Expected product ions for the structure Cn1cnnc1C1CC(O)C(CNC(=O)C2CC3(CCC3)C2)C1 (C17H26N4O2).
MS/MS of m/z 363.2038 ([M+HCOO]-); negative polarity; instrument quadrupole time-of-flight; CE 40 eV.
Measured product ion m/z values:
strong (>30%): 138.0927 317.1980
medium (5-30%): 148.0882 299.1860
weak (<5%): 133.0663 299.1930
CCS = 190.5
